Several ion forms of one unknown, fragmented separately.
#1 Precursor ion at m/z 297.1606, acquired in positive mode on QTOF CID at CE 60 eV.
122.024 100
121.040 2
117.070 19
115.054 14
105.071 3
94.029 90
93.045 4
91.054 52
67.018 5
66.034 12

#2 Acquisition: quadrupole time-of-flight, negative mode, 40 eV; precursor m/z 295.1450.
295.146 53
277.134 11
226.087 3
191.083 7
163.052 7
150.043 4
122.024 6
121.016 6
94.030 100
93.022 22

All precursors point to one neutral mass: 296.1533 from 297.1606 as [M+H]+; 296.1523 from 295.1450 as [M-H]-.
- Proposed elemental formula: C18H20N2O2
- For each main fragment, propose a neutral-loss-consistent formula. from the [M-H]- precursor, 277.134 C18H17N2O-; 191.083 C10H11N2O2-; 163.052 C8H7N2O2-; 94.030 C5H4NO-; 93.022 C5H3NO-
- Enter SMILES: O=C(c1cccnc1O)N1CCCC1CCc1ccccc1
